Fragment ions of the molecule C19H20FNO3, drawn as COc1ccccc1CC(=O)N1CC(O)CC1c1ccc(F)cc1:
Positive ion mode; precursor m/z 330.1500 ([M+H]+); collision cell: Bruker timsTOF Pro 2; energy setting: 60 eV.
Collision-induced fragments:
91.055/999 "C7H7+"
121.065/153 "C8H9O+"
146.053/109 "C10H7F+"
127.055/107 "C10H7+"
147.060/76 "C10H8F+"
93.070/51 "C7H9+"
65.039/37 "C5H5+"
77.039/23 "C6H5+"
